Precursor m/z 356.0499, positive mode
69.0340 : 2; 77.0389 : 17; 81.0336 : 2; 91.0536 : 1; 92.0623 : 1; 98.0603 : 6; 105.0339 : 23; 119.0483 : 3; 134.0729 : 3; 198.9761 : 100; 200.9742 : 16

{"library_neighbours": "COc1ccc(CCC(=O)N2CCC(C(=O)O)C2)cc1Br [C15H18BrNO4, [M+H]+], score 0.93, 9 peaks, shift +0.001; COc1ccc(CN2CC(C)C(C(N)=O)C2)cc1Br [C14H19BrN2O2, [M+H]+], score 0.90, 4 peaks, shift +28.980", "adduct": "[M+H]+", "neutral_mass": "355.0419", "formula": "C15H18BrNO4", "precursor_ion": "C15H19BrNO4+", "fragments": "198.9761 C8H8BrO+, 105.0339 C7H5O+, 98.0603 C5H8NO+, 77.0389 C6H5+", "diagnostic_ions": "77.0389 = phenyl", "rdbe": "7", "smiles": "COc1ccc(CCC(=O)NCC2(C(=O)O)CC2)cc1Br", "instrument": "Bruker timsTOF Pro 2", "collision_energy": "60 eV", "ccs": "166.2"}
